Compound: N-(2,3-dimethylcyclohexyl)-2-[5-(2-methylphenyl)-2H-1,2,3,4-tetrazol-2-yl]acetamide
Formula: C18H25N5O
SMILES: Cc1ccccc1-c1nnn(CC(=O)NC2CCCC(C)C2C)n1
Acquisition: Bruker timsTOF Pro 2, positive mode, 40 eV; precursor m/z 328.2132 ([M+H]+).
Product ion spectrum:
ABUNDANT, over 30%: 69.0698 [C5H9+]	109.1012 [C8H13+]	111.1169 [C8H15+]	118.0653 [C8H8N+]
LESS ABUNDANT, 5 to 30%: 67.0539 [C5H7+]	81.0699 [C6H9+]	91.0543 [C7H7+]	107.0854 [C8H11+]	126.1283 [C8H16N+]	140.1442 [C9H18N+]	168.1389 [C10H18NO+]
LOW ABUNDANCE, up to 5%: 133.0772
CCS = 189.4
